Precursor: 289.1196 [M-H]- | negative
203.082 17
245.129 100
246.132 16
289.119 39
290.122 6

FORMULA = C15H18N2O4
FRAGMENTS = 245.129 C14H17N2O2-, 203.082 C11H11N2O2-
SMILES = c1(C(=O)O)ccc(C(=O)NC2CCN(C(C)C)C2=O)cc1
INSTRUMENT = Bruker timsTOF Pro 2
COLLISION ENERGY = 20 eV
CCS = 205.4
